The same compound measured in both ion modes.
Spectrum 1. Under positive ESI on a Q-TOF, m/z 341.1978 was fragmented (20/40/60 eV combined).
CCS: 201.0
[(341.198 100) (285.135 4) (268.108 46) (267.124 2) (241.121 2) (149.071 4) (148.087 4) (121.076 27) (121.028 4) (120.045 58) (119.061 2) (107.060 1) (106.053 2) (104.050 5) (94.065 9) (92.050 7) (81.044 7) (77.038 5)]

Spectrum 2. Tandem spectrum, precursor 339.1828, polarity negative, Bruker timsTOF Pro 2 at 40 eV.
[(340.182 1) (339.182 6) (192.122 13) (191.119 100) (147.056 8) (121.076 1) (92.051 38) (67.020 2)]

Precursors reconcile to 340.1905 from 341.1978 as [M+H]+, 340.1901 from 339.1828 as [M-H]-.
Q: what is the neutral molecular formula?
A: C19H24N4O2
Q: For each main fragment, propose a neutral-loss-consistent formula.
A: from the [M-H]- precursor, 191.119 C11H15N2O-, 147.056 C8H7N2O-, 92.051 C6H6N-
Q: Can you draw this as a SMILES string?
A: c1cc(C(=O)NC(C)CC)ccc1NC(=O)C1CCn2cncc2C1
